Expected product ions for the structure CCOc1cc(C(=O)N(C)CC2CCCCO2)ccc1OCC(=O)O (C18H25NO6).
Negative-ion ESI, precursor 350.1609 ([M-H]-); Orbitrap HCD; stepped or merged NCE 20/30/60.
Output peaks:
MZ | I | annotation
:--- | :--- | :---
292.1552 | 100 | C16H22NO4-
263.1160 | 38 | C14H17NO4-
264.1237 | 23 | C14H18NO4-
350.1604 | 7 | C18H24NO6-
164.0348 | 5 | 
108.0213 | 2 | C6H4O2-
136.0161 | 2 | C7H4O3-
